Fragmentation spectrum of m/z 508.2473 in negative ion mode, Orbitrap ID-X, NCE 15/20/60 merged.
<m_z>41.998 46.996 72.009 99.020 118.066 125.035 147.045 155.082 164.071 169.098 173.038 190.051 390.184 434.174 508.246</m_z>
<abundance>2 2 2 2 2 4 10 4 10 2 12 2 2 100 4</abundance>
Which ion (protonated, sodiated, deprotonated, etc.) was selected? [M-H]-
Q: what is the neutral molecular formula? C25H39N3O6S
Resolved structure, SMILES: CSCCC(NC(=O)OC(C)(C)C)C(=O)NC(CC(C)C)C(=O)NC(Cc1ccccc1)C(=O)O
Structure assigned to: Boc-Met-Leu-Phe-OH
